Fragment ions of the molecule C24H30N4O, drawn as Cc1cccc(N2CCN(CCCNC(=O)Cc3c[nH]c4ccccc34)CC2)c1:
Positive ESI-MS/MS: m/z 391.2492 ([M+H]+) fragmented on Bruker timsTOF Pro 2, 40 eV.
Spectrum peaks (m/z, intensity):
[215.118,100] [130.066,95] [159.092,11] [187.088,8] [158.061,5] [189.139,3] [217.170,3] [391.251,2]
Collision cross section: 201.3
